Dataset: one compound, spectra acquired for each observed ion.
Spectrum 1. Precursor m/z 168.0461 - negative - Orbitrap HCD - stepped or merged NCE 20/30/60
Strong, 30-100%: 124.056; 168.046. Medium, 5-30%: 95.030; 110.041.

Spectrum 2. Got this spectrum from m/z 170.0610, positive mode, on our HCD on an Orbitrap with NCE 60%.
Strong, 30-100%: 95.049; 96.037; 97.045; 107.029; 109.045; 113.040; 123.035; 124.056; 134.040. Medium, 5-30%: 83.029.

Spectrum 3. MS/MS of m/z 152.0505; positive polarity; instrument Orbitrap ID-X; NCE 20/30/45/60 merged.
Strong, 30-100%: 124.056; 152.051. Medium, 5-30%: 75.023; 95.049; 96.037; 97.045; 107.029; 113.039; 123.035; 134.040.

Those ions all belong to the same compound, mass 169.0534 from 168.0461 as [M-H]-; 169.0537 from 170.0610 as [M+H]+; 169.0538 from 152.0505 as [M+H-H2O]+.
Formula: C8H8FNO2
Fragments: from the [M+H]+ precursor, 124.056 C7H7FN+; 113.040 C6H6FO+; 107.029 C7H4F+; 97.045 C6H6F+; 96.037 C6H5F+
Smiles: CNc1ccc(F)cc1C(=O)O
